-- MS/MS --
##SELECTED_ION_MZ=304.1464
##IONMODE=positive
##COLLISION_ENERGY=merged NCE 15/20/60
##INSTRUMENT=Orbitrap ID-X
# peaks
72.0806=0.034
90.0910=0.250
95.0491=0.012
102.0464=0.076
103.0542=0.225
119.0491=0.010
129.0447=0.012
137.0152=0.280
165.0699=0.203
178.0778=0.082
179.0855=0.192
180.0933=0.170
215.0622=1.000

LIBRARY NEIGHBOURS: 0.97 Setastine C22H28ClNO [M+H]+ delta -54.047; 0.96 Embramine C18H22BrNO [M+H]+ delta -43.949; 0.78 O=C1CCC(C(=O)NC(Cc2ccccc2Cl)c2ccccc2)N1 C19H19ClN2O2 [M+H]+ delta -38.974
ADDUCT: [M+H]+
FORMULA: C18H22ClNO
RDBE: 8
CLASS: Diphenylmethanes
GROUPS: tertiary amine; benzene ring; aryl chloride
SMILES: CN(C)CCOC(C)(c1ccccc1)c1ccc(Cl)cc1
NAME: Chlorphenoxamine
